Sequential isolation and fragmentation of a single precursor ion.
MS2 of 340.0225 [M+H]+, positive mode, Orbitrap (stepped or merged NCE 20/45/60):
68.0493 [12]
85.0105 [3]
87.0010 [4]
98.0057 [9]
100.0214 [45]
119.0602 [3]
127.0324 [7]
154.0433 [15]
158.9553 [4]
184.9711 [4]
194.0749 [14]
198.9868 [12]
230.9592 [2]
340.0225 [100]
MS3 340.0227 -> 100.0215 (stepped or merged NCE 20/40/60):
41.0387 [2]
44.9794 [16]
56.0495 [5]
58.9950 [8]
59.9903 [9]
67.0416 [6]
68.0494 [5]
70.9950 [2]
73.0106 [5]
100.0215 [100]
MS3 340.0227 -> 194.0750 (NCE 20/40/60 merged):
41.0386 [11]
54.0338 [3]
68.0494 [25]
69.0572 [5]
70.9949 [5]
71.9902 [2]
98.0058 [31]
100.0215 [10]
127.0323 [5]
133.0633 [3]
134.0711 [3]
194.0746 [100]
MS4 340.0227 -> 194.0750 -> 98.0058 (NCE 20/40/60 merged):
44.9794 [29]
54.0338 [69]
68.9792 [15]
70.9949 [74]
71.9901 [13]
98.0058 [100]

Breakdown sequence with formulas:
C12H15BrN5S+ -(C3H3BrN2)-> C9H12N3S+
Formula: C12H14BrN5S. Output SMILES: Brc1cnn(CC2CN(c3nc(C4CC4)ns3)C2)c1.
